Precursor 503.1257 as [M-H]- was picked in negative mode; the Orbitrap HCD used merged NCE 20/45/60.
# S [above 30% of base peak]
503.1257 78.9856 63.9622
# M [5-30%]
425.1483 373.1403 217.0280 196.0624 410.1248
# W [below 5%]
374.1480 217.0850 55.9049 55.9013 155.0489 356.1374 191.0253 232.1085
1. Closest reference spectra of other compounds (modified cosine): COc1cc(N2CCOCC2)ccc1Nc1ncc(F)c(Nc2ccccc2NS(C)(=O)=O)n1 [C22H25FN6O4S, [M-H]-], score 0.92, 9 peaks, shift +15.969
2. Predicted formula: C22H25ClN6O4S
3. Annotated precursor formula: C22H24ClN6O4S-
4. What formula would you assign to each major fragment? 425.1483 C21H22ClN6O2-, 196.0624 C10H6N5-, 78.9856 CH3O2S-, 63.9622 O2S-
5. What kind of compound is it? Organoheterocyclic compounds > Oxazinanes > Morpholines
6. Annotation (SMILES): COc1cc(N2CCOCC2)ccc1Nc1ncc(Cl)c(Nc2ccccc2NS(C)(=O)=O)n1
